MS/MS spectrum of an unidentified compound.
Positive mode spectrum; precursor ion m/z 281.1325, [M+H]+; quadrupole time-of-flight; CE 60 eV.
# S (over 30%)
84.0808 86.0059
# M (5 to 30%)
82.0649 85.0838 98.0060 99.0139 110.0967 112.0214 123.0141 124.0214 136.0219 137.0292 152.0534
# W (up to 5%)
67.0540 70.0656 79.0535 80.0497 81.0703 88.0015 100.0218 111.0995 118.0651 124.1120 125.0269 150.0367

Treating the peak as [M+H]+ leaves a neutral of 281.1325 - 1.0073 = 280.1252 Da.
formula_candidates=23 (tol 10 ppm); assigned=C14H20N2O2S; error=+2.4 ppm; rdbe=6
Assigned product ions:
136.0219 C7H6NS+, loss of C7H15NO2
123.0141 C6H5NS+, loss of C8H16NO2
110.0967 C7H12N+, loss of C7H9NO2S
86.0059 C3H4NS+, loss of C11H17NO2
84.0808 C5H10N+, loss of C9H11NO2S; tetrahydropyridinium (piperidine type)
Likely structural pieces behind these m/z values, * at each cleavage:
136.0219 *CCCC(*)c1nccs1
123.0141 *CCC(*)c1nccs1
86.0059 *c1nccs1
84.0808 *C1CCCCN1*
Structure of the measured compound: 2-(prop-2-en-1-yloxy)-1-[2-(1,3-thiazol-2-yl)piperidin-1-yl]propan-1-one, C14H20N2O2S, C=CCOC(C)C(=O)N1CCCCC1c1nccs1.
